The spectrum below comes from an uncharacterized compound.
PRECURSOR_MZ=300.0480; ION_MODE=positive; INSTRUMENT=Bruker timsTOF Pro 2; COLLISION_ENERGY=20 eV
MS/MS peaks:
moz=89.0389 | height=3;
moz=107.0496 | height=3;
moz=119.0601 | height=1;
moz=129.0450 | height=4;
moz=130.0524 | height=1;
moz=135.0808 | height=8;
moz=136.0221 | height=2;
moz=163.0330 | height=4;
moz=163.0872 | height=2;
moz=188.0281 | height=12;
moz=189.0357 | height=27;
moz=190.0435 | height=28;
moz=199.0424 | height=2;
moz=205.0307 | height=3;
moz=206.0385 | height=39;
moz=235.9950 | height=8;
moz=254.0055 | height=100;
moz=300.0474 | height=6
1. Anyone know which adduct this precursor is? [M+H]+
2. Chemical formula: C11H13N3O3S2
3. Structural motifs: aniline nitrogen; sulfonamide; benzene ring
4. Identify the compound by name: 3-(ethoxymethyl)-N-(1,3,4-thiadiazol-2-yl)benzene-1-sulfonamide
5. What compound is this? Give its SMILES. c1(S(=O)(=O)Nc2nncs2)cccc(COCC)c1
